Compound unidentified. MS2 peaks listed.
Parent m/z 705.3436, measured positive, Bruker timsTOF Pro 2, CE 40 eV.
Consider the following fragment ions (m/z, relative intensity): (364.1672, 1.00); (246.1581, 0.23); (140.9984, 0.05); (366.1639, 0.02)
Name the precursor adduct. [2M+Na]+
Best-matching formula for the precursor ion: C32H54N6NaO6S2+
Which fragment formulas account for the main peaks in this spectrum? 246.1581 C12H21N3NaO+, 140.9984 C4H6NaO2S+
Molecular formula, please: C16H27N3O3S
Unsaturation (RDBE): 5
Structure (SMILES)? CC(C)CC(=O)Nc1cc(C(C)(C)C)nn1C1CCS(=O)(=O)C1
